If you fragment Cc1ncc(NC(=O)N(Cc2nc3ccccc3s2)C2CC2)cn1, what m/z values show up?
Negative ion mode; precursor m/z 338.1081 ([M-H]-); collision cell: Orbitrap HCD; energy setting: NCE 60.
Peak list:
41.9981 5
57.9751 26
80.0500 3
108.0562 3
123.0143 7
134.0063 100
148.0220 8
